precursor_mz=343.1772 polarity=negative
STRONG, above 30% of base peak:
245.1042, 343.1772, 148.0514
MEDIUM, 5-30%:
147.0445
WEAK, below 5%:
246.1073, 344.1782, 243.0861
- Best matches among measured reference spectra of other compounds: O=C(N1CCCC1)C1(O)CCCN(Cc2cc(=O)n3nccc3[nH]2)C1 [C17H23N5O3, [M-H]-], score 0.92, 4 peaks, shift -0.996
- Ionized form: [M-H]-
- Formula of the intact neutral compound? C18H24N4O3
- Proposed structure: [nH]1c(=O)[nH]c2ccc(NC(=O)C3CCCN3C(=O)CC(C)(C)C)cc12
- Which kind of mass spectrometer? Bruker timsTOF Pro 2
- CE: 20/40/60 eV combined
- CCS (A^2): 199.8
